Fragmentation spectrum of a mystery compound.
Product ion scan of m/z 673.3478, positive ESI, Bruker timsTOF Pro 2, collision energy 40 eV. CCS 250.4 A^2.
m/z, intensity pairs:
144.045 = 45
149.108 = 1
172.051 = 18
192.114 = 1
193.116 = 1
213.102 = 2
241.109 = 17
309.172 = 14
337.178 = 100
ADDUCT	[2M+H]+
FORMULA	C18H20N6O
GROUPS	amide, benzene ring, pyrrolidine, pyrazole
SMILES	Cc1n[nH]c(C)c1C1CCCN1C(=O)c1ccc(-n2ccnn2)cc1
